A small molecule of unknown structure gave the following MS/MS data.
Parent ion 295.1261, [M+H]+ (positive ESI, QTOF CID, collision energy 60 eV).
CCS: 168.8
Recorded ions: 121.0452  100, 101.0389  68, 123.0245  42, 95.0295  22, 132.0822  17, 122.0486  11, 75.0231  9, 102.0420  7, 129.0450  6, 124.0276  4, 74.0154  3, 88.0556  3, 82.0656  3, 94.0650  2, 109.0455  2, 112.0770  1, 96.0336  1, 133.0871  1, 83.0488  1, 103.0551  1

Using [M+H]+, the arithmetic 295.1261 - 1.0073 gives 294.1188 Da for M.
We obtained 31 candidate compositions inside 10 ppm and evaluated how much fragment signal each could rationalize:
C15H16F2N2O2 +2.9 ppm, 100%
C15H19FN2OS -4.7 ppm, 96%
C18H15FN2O +6.7 ppm, 96%
In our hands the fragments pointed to C15H16F2N2O2: +2.9 ppm, RDBE 8.
Can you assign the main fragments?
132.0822 C6H11FNO+, loss of C9H6FNO
95.0295 C6H4F+, loss of C9H13FN2O2
88.0556 C4H7FN+, loss of C11H10FNO2
75.0231 C6H3+, loss of C9H14F2N2O2
74.0154 C6H2+, loss of C9H15F2N2O2
These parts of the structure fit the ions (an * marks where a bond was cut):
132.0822 *CN1CC(F)CC1CO
95.0295 *c1ccc(F)cc1
88.0556 *C1CC(F)CN1*
75.0231 *c1ccc(*)cc1
It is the C15H16F2N2O2 compound drawn as OCC1CC(F)CN1Cc1ncc(-c2ccc(F)cc2)o1.
